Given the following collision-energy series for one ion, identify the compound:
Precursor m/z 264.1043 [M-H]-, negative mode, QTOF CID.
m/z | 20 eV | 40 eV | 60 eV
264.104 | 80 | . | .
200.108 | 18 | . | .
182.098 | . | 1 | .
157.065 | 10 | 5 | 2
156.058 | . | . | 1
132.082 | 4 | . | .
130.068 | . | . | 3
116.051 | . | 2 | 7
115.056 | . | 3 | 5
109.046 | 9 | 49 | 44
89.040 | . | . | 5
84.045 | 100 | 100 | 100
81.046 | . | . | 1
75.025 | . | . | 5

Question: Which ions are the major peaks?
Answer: 200.108 C13H14NO-, 109.046 C7H6F-, 84.045 C4H6NO-
Question: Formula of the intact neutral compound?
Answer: C14H16FNO3
Question: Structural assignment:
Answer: CC(Cc1ccccc1F)NC(=O)C1(C(=O)O)CC1
